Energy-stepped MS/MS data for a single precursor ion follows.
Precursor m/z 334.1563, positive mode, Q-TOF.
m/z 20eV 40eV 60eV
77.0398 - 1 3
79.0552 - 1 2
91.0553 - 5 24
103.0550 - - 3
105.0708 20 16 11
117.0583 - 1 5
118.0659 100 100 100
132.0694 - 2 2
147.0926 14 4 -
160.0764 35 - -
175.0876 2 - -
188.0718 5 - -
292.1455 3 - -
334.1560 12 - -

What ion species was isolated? [M+H]+
Provide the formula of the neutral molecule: C20H19N3O2
Assigned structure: CC(=O)N1c2ccccc2CC1c1nc(Cc2ccccc2C)no1
Molecule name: 1-[(2S)-2-{3-[(2-methylphenyl)methyl]-1,2,4-oxadiazol-5-yl}-2,3-dihydro-1H-indol-1-yl]ethan-1-one
